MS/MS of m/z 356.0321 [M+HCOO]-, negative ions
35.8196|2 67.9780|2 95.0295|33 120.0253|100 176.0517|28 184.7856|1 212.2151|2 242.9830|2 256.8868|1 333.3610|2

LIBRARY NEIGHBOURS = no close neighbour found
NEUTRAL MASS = 311.0336
FORMULA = C12H10ClF4NO2
FRAGMENTS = 176.0517 C10H7FNO-; 120.0253 C7H3FN-; 95.0295 C6H4F-
RDBE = 6
GROUPS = amide; alcohol; benzene ring; pyrrolidine; trifluoromethyl; aryl fluoride; aryl chloride
SMILES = O=C(c1ccc(F)cc1Cl)N1CCC(O)(C(F)(F)F)C1
NAME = 1-(2-chloro-4-fluorobenzoyl)-3-(trifluoromethyl)pyrrolidin-3-ol
INSTRUMENT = Bruker timsTOF Pro 2
COLLISION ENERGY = 60 eV
CCS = 175.2
